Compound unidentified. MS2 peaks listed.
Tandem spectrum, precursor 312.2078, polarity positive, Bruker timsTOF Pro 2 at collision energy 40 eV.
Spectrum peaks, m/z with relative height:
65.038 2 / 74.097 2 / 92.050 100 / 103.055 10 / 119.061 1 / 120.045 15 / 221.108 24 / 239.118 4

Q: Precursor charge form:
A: [M+H]+
Q: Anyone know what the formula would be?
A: C19H25N3O
Q: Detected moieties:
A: amide; tertiary amine; benzene ring; pyridine
Q: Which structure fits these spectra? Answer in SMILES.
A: CCN(CC)C(CNC(=O)c1cccc(C)n1)c1ccccc1
Q: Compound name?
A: N-[2-(diethylamino)-2-phenylethyl]-6-methylpyridine-2-carboxamide
